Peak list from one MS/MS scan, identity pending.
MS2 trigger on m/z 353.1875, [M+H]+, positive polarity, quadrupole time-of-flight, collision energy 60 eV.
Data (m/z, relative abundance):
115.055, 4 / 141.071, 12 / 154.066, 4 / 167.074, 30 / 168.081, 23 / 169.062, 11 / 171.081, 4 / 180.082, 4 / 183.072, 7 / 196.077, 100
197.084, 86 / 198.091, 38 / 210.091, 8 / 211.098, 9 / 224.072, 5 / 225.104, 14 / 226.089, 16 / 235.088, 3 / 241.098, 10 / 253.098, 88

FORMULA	C21H24N2O3
SMILES	c1ncc(C(=O)NCCC2(OC)CCC2)cc1-c1ccc2c(c1)CCO2
NAME	5-(2,3-dihydro-1-benzofuran-5-yl)-N-[2-(1-methoxycyclobutyl)ethyl]pyridine-3-carboxamide
